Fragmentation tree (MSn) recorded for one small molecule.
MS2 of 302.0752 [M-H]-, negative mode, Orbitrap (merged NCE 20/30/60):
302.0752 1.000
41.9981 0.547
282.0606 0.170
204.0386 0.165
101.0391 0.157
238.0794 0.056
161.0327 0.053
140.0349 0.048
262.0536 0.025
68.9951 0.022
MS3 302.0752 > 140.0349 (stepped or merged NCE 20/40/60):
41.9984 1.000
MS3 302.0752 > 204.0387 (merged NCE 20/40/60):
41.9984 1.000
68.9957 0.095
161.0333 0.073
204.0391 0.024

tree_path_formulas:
C12H11F3N3O3- -(C6H5F3N2)-> C6H6NO3-
C12H11F3N3O3- -(C5H6O2)-> C7H5F3N3O-
Molecular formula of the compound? C12H12F3N3O3. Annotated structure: Cc1cc(C(F)(F)F)nc(C(=O)NCC2(C(=O)O)CC2)n1.
